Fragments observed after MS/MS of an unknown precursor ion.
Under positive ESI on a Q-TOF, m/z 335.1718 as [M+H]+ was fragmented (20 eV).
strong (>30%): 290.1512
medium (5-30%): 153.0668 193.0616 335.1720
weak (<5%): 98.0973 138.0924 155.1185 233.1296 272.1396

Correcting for [M+H]+, the parent compound comes out at 335.1718 - 1.0073 = 334.1645 Da.
Q: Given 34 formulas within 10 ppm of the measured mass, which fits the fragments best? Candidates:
C16H22N4O4 +1.3 ppm, 100%
C13H23FN4O5 -2.2 ppm, 100%
C14H27N2O5P -3.7 ppm, 89%
C11H23ClN8O2 +3.8 ppm, 100%
Rather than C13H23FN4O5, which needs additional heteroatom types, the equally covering C16H22N4O4 is selected (+1.3 ppm, RDBE 8).
Fragment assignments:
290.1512 C15H20N3O3+, loss of formamide (or NH3 + CO) (CH3NO)
193.0616 C9H9N2O3+, loss of C7H14N2O
153.0668 C7H9N2O2+, loss of C9H14N2O2
138.0924 C8H12NO+, loss of C8H11N3O3
Which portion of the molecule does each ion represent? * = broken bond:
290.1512 *C1(NCC(=O)Nc2cccc(C(=O)OC)n2)CCCCC1
193.0616 *CC(=O)Nc1cccc(C(=O)OC)n1
153.0668 *Nc1cccc(C(=O)OC)n1
Pretty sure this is COC(=O)c1cccc(NC(=O)CNC2(C(N)=O)CCCCC2)n1 - formula checks out as C16H22N4O4.
